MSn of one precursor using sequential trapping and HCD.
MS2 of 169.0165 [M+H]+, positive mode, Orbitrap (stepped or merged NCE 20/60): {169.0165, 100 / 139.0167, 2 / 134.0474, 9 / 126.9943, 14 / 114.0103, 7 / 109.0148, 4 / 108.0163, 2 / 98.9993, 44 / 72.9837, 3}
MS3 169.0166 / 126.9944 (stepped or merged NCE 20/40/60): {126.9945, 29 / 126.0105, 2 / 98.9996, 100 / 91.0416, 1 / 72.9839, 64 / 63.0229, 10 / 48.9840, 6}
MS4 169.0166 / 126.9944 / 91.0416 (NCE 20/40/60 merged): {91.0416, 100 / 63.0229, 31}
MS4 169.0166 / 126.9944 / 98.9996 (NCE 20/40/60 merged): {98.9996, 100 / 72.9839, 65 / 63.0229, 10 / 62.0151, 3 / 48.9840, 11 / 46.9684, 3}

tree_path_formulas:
C7H6ClN2O+, minus CH2N2 gives C6H4ClO+, minus CO gives C5H4Cl+
formula	C7H5ClN2O
name	Zoxazolamine
smiles	Nc1nc2cc(Cl)ccc2o1
